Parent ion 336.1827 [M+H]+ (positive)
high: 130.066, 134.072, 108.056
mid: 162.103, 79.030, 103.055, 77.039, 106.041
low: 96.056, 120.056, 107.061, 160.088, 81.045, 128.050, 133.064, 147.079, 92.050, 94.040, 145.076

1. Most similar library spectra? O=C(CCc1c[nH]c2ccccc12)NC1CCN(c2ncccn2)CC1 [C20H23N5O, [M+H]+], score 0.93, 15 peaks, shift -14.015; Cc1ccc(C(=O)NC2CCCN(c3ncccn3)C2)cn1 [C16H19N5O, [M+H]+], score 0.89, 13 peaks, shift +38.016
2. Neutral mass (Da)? 335.1746
3. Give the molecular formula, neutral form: C19H21N5O
4. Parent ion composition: C19H22N5O+
5. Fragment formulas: 134.072 C7H8N3+, 130.066 C9H8N+, 108.056 C5H6N3+
6. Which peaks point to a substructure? 130.066 = indolylmethyl (quinolinium), 77.039 = phenyl
7. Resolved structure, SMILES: O=C(Cc1c[nH]c2ccccc12)NC1CCCN(c2ncccn2)C1
8. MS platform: Bruker timsTOF Pro 2
9. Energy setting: 60 eV
10. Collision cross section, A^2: 172.1
